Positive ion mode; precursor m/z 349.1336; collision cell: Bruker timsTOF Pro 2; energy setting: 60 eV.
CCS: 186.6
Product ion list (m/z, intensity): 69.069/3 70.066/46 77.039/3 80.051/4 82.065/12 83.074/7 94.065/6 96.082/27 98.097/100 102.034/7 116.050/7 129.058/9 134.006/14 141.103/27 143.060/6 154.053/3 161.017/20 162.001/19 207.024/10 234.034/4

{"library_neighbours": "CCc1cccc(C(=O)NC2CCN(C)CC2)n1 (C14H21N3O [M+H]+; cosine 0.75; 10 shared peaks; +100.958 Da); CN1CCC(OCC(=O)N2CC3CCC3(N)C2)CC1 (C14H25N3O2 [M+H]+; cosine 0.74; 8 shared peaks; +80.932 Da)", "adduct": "[M+H]+", "candidate_formulas": "C16H20N4O3S (+2.0 ppm), C15H25Cl2F3O (+8.2 ppm), C14H19F3N4OS (+9.1 ppm); 88 CHNOPSFCl formulas within 10 ppm", "formula": "C16H20N4O3S", "fragments": "98.097 C6H12N+, 96.082 C6H10N+, 70.066 C4H8N+", "groups": "amide, tertiary amine, sulfonamide, benzene ring, pyridine, piperidine", "smiles": "CN1CCC(NC(=O)c2nccc3c(S(N)(=O)=O)cccc23)CC1"}
